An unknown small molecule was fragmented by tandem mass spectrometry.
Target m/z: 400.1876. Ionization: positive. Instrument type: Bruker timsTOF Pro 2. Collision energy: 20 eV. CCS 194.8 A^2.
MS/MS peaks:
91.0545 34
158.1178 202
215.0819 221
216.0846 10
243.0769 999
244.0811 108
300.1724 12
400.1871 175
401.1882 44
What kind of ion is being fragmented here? [M+H]+. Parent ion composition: C21H26N3O5+. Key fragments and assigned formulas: 243.0769 C13H11N2O3+, 215.0819 C12H11N2O2+, 158.1178 C8H16NO2+, 91.0545 C7H7+. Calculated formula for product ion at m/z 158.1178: C8H16NO2+. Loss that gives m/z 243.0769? C8H15NO2. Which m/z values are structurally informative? 91.0545 = benzyl/tropylium. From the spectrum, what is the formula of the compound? C21H25N3O5. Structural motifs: carboxylic acid, amide, benzene ring, piperidine, pyrimidine. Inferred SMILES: O=C(O)CCC1CCCN(C(=O)Cn2c(=O)ccn(Cc3ccccc3)c2=O)C1. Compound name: 3-{1-[2-(3-benzyl-2,6-dioxo-1,2,3,6-tetrahydropyrimidin-1-yl)acetyl]piperidin-3-yl}propanoic acid.
